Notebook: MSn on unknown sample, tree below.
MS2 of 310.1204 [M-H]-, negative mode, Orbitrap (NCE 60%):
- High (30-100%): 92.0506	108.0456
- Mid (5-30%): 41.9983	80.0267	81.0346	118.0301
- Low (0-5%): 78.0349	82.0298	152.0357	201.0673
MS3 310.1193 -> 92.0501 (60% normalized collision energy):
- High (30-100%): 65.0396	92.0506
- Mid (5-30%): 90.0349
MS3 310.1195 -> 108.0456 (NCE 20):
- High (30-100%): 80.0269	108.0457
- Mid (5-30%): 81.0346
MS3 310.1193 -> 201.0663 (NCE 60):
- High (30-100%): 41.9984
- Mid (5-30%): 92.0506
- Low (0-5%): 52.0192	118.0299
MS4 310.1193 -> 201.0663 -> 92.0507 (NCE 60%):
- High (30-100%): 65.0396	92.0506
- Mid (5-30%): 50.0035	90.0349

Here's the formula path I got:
C17H16N3O3- -(C11H10N2O3)-> C6H6N-
C17H16N3O3- -(C11H10N2O2)-> C6H6NO-
C17H16N3O3- -(C6H7NO)-> C11H9N2O2- -(C5H3NO2)-> C6H6N-
Top-ranked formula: C17H17N3O3
Any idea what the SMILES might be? Cn1c(C(=O)Nc2ccc(C(=O)NC3CC3)cc2)cccc1=O
